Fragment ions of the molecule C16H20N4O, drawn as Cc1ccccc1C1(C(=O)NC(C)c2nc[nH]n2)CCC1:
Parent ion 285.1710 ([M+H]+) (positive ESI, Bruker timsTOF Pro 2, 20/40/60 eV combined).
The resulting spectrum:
91.055 16
96.056 7
105.071 12
115.055 32
117.071 69
130.079 8
145.103 100
285.172 13
